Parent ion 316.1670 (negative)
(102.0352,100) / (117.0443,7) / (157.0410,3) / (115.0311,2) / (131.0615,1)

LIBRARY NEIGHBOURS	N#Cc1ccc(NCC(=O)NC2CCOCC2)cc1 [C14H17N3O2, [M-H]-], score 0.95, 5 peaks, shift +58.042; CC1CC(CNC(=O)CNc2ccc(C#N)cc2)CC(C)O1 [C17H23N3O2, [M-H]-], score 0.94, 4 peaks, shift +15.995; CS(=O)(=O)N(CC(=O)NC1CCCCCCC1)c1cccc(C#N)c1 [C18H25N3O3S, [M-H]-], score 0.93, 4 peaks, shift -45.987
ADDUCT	[M+HCOO]-
NEUTRAL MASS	271.1685
FORMULA	C16H21N3O
FRAGMENTS	157.0410 C9H5N2O-, 117.0443 C7H5N2-, 102.0352 C7H4N-
SMILES	C(Nc1ccc(C#N)cc1)C(=O)NC1CCCC(C)C1
INSTRUMENT	Bruker timsTOF Pro 2
COLLISION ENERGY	60 eV
CCS	179.2
